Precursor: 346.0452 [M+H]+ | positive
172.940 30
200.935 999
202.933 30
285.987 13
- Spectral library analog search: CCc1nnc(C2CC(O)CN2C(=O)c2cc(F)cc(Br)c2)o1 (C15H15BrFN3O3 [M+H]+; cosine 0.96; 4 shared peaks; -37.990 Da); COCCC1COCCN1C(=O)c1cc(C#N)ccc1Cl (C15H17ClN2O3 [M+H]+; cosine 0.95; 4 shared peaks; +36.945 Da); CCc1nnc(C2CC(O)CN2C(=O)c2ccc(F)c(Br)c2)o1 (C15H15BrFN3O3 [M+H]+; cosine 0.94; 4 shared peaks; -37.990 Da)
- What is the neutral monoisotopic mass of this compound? 345.0376
- Which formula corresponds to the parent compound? C14H17BrFNO3
- Product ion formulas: 200.935 C7H3BrFO+
- Compound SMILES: CC(C)OC(=O)C(C)CNC(=O)c1c(F)cccc1Br
- Structure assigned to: propan-2-yl 3-[(2-bromo-6-fluorophenyl)formamido]-2-methylpropanoate
- Instrument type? Bruker timsTOF Pro 2
- Energy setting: 40 eV
- CCS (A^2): 165.6
